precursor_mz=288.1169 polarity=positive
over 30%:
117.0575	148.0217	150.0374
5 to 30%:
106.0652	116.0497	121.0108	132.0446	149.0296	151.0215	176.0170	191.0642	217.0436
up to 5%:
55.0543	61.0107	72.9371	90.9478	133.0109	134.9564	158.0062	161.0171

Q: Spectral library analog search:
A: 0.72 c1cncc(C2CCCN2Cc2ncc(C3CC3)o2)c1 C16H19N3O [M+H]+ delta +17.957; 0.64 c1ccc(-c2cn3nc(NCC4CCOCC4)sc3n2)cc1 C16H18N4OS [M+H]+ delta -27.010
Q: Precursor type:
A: [M+H]+
Q: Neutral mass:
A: 287.1092
Q: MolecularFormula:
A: C15H17N3OS
Q: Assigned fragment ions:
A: 217.0436 C11H9N2OS+, 191.0642 C10H11N2S+, 158.0062 C9H4NS+, 132.0446 C8H6NO+
Q: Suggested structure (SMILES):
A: Cc1nc(-c2ccccc2NC(=O)NC2CCC2)cs1
Q: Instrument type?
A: Orbitrap ID-X
Q: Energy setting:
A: 60% (normalized)
